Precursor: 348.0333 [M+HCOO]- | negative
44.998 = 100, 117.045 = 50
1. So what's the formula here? C13H10ClN5S
2. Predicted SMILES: Nc1ccc(Sc2nnnn2-c2ccccc2)c(Cl)c1
3. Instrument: Orbitrap ID-X
4. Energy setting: NCE 60%
